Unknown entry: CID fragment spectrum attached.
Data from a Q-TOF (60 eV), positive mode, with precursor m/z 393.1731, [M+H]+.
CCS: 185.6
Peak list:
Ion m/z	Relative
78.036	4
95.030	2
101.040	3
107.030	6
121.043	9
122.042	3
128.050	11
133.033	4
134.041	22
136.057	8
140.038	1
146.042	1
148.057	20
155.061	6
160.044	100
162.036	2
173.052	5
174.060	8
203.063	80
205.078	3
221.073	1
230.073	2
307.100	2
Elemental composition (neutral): C22H21FN4O2. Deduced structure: Cc1cc(=O)c(C(=O)N(c2ccccn2)C2CCCC2)nn1-c1ccccc1F. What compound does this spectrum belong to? N-cyclopentyl-1-(2-fluorophenyl)-6-methyl-4-oxo-N-(pyridin-2-yl)-1,4-dihydropyridazine-3-carboxamide.
